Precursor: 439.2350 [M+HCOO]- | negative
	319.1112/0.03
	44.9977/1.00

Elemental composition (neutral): C23H30N4O2
Degree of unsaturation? 11
Functional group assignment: amide; tertiary amine; urea; benzene ring; piperazine
Please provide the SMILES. c1c(C)cc(C)c(CNC(=O)N2CCN(C(C(N)=O)c3ccccc3)CC2)c1C
Instrument: Orbitrap ID-X
Collision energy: stepped or merged NCE 15/20/60
